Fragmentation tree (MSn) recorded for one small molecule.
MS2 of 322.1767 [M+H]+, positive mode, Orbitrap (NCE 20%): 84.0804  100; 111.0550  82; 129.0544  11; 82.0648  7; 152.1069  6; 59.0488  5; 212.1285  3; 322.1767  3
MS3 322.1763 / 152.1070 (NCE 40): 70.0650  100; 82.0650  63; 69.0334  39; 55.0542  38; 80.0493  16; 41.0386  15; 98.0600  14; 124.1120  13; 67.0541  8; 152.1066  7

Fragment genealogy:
C16H24N3O4+, minus C7H10N2O3 gives C9H14NO+
Formula	C16H23N3O4
Smiles	CC(=O)OC(C)(C)C(=O)N1CCC(Oc2ccnc(C)n2)CC1
